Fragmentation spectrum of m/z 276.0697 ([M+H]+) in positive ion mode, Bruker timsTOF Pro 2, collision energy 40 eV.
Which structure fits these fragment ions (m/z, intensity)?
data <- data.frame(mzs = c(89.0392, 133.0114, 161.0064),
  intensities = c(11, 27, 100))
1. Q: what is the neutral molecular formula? C14H13NO3S
2. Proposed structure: O=C(O)C1CCCN1C(=O)c1cc2ccccc2s1
